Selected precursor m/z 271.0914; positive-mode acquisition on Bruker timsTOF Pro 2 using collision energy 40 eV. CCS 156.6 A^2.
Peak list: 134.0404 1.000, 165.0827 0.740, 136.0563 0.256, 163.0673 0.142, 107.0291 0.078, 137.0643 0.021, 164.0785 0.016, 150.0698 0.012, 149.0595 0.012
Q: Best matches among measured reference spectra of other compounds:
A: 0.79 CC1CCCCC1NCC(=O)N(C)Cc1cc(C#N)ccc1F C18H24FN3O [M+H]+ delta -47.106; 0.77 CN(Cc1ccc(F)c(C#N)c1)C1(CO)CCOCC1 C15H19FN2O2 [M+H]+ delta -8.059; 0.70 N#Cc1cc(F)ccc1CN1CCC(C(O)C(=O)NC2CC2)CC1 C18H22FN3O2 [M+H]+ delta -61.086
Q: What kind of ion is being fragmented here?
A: [M+H]+
Q: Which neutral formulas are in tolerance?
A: C12H15FN2O2S (+1.1 ppm), C7H11ClN10 (-5.7 ppm), C8H15FN2O7 (-8.2 ppm), C12H10N6O2 (-8.9 ppm), C12H12F2N2O3 (+9.3 ppm); 28 CHNOPSFCl formulas within 10 ppm
Q: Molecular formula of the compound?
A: C12H15FN2O2S
Q: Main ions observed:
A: 165.0827 C9H10FN2+; 163.0673 C9H8FN2+; 136.0563 C8H7FN+; 134.0404 C8H5FN+; 107.0291 C7H4F+
Q: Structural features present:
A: nitrile, sulfonamide, benzene ring, aryl fluoride
Q: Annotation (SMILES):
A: CCCS(=O)(=O)N(C)Cc1ccc(F)cc1C#N
